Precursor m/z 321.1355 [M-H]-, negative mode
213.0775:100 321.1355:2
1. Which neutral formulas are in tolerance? C18H18N4O2 (-0.6 ppm), C15H27FO2S2 (-2.7 ppm), C11H18N10S (-2.7 ppm), C12H24Cl2N6 (-3.6 ppm), C11H15FN10O (+4.2 ppm); 20 CHNOPSFCl formulas within 5 ppm
2. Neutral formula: C18H18N4O2
3. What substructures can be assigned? benzene ring, furan, imidazole
4. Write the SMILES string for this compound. CC(Cc1ccco1)N1CC(O)=C(c2nc3ccccc3[nH]2)C1=N
5. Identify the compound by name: 4-(1H-benzimidazol-2-yl)-1-[1-(furan-2-yl)propan-2-yl]-5-imino-2,5-dihydro-1H-pyrrol-3-ol
6. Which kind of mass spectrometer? Orbitrap ID-X
7. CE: NCE 20%
